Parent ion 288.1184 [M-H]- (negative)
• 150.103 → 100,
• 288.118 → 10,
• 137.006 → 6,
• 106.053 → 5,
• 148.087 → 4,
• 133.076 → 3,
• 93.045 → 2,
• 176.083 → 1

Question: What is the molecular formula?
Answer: C15H19N3OS
Question: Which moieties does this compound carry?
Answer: amide; piperidine; thiophene; imidazole
Question: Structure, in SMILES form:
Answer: Cc1ccc(CC(=O)N2CCCCC2c2ncc[nH]2)s1
Question: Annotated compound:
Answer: 1-[2-(1H-imidazol-2-yl)piperidin-1-yl]-2-(5-methylthiophen-2-yl)ethan-1-one
Question: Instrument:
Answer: Bruker timsTOF Pro 2
Question: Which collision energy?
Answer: stepped 20/40/60 eV
Question: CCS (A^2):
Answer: 172.2
